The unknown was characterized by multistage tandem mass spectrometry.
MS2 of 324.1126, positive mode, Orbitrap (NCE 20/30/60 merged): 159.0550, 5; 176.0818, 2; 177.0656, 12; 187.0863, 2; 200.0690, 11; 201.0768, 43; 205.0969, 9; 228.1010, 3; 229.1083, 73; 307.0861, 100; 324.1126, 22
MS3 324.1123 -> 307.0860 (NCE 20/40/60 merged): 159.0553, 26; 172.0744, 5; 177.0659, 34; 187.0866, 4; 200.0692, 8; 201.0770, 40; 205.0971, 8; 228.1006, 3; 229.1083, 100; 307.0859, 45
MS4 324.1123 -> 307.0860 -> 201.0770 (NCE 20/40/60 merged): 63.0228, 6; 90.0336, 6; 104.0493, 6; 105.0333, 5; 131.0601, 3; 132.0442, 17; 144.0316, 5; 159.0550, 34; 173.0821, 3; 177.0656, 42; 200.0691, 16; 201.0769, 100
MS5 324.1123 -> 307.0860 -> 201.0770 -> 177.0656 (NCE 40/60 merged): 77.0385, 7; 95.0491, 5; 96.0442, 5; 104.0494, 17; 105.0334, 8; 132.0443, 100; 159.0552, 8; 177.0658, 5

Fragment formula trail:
C13H18N5O3S+ -(H3N)-> C13H15N4O3S+ -(C3H6O2S)-> C10H9N4O+
Question: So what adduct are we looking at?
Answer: [M+H]+
Question: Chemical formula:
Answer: C13H17N5O3S
Question: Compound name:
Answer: N-{amino[(6-ethoxy-4-methyl-2-quinazolinyl)amino]methylene}methanesulfonamide
Question: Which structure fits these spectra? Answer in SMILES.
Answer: CCOc1ccc2nc(NC(N)=NS(C)(=O)=O)nc(C)c2c1
